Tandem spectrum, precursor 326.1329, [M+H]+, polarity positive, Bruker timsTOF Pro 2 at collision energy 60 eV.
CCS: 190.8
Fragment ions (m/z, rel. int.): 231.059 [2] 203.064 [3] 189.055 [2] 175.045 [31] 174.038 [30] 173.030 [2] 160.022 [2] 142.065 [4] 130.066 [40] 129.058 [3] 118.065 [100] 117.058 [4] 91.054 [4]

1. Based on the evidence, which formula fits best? C18H19N3OS
2. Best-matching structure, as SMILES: Cc1cnccc1-c1ccc(C(=O)NCC2(C#N)CCCC2)s1
